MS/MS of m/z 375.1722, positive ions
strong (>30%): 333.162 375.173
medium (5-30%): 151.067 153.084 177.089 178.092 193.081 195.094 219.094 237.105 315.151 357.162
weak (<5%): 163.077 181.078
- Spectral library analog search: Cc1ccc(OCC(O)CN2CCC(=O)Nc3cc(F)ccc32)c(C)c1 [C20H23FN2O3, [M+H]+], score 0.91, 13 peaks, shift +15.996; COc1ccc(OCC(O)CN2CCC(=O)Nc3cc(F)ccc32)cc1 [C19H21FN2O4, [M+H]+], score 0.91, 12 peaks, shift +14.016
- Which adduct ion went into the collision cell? [M+H]+
- Possible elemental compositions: C13H23FN8O2S (+0.1 ppm), C20H23FN2O4 (+2.0 ppm), C20H24ClFN4 (-6.5 ppm), C14H32Cl2N4OS (-6.6 ppm); 90 CHNOPSFCl formulas within 10 ppm
- Provide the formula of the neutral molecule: C20H23FN2O4
- Precursor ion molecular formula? C20H24FN2O4+
- Please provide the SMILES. CCOc1ccc(OCC(O)CN2CCC(=O)Nc3cc(F)ccc32)cc1
- MS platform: Bruker timsTOF Pro 2
- Energy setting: 20 eV
- CCS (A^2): 189.8
